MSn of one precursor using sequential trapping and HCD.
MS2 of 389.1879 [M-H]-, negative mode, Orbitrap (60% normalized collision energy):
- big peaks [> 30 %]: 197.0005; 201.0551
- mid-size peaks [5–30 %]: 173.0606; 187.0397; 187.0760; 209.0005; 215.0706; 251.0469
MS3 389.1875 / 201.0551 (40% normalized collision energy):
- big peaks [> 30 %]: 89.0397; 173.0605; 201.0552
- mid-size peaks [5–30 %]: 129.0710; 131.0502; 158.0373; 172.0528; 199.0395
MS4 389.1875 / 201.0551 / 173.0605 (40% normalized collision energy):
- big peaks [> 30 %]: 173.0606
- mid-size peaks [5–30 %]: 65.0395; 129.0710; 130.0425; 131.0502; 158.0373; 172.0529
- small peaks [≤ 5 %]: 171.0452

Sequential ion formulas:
C23H30ClO3-, minus C11H21Cl gives C12H9O3-, minus CO gives C11H9O2-
- Which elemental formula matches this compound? C23H31ClO3
- Can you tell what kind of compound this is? Lipids and lipid-like molecules > Prenol lipids > Sesquiterpenoids
- Molecular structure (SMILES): CC(C)=CCCC(C)=CCCC(C)=CCc1c(O)c(Cl)c(C)c(C=O)c1O
- Known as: Ilicicolin A
